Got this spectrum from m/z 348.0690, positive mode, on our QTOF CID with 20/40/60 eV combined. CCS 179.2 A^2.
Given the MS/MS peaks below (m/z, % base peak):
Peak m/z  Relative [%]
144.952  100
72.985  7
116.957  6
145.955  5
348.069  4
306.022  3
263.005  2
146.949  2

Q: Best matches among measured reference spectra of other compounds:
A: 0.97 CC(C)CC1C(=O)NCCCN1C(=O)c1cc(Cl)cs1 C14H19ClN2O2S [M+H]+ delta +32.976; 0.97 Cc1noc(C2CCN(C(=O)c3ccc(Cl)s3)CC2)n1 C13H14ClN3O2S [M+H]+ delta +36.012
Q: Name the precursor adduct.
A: [M+H]+
Q: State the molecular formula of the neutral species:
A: C15H14ClN5OS
Q: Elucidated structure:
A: c1cc(Cl)sc1C(=O)Nc1ccccc1-c1nnnn1C(C)C
Q: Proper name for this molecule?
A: 5-chloro-N-{2-[1-(propan-2-yl)-1H-1,2,3,4-tetrazol-5-yl]phenyl}thiophene-2-carboxamide
